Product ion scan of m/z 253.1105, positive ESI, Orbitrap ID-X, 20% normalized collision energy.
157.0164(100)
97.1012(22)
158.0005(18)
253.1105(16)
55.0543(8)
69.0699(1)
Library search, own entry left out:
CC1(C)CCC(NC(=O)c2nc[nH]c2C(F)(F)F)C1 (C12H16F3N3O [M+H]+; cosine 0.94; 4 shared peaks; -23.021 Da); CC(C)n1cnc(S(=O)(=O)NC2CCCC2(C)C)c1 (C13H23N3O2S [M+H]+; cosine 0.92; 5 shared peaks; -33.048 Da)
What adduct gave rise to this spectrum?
[M+H]+
Formula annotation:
C13H17ClN2O
Fragmentation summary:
157.0164 C6H6ClN2O+; 97.1012 C7H13+; 55.0543 C4H7+
Give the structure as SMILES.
CC(NC(=O)c1ncccc1Cl)C1CCCC1
Name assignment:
3-chloro-N-(1-cyclopentylethyl)pyridine-2-carboxamide
